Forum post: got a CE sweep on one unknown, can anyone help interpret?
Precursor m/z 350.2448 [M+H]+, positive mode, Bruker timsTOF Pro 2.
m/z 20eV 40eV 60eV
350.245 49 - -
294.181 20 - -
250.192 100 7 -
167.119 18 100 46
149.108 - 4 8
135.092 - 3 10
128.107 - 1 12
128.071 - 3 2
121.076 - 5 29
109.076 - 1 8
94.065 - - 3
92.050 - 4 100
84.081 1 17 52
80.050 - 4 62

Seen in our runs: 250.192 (C14H24N3O+) tops the low-energy scan, 92.050 (C6H6N+) tops the high-energy scan.
FRAGMENTS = 294.181 C15H24N3O3+, 250.192 C14H24N3O+, 167.119 C9H15N2O+, 135.092 C8H11N2+, 128.107 C7H14NO+, 121.076 C7H9N2+, 92.050 C6H6N+, 84.081 C5H10N+
FORMULA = C19H31N3O3
SMILES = CC(C)(C)OC(=O)N1CCC(N(CCCO)Cc2ccccn2)CC1
NAME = tert-butyl 4-[(3-hydroxypropyl)[(pyridin-2-yl)methyl]amino]piperidine-1-carboxylate
